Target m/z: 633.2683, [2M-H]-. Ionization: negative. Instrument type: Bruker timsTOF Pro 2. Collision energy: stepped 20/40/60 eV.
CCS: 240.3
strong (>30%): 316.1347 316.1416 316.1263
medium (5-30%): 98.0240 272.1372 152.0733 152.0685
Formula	C16H19N3O4
Fragments	152.0733 C8H10NO2-, 98.0240 C4H4NO2-
Smiles	O=C(O)C1CCN(C(=O)C2CC(=O)N(Cc3ccccn3)C2)C1
